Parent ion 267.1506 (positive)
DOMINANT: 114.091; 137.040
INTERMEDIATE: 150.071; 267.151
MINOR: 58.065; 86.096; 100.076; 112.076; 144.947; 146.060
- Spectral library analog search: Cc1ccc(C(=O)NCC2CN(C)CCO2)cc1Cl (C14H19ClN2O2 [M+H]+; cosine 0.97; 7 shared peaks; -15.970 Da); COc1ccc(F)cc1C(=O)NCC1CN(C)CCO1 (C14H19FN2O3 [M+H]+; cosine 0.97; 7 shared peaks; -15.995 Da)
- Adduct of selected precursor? [M+H]+
- What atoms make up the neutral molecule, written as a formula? C14H19FN2O2
- Major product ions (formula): 150.071 C9H9FN+; 137.040 C8H6FO+; 114.091 C6H12NO+; 100.076 C5H10NO+
- Indicative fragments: 100.076 = methylene-morpholinium
- Structure, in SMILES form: N1(C)CCOC(CNC(=O)c2ccc(F)c(C)c2)C1
- Which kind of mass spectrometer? Orbitrap ID-X
- Which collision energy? 30% (normalized)
